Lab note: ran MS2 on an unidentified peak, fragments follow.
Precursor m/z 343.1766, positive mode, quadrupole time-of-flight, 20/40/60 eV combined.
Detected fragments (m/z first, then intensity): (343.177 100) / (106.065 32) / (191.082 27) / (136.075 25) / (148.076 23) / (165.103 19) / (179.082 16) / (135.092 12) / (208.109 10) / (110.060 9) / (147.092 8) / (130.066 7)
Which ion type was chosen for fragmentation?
[M+H]+
What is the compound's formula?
C18H22N4O3
Propose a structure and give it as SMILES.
C(C)(NC(=O)NC1CCOC1c1cccnc1)c1ccncc1OC
